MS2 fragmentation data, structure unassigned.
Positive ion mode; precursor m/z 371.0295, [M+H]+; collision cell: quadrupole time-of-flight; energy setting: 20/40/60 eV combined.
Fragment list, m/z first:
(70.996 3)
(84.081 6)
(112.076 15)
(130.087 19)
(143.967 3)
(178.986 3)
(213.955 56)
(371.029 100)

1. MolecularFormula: C15H15ClN2O3S2
2. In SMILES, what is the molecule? O=C(O)C1CCN(C(=O)Cc2csc(-c3ccc(Cl)s3)n2)CC1
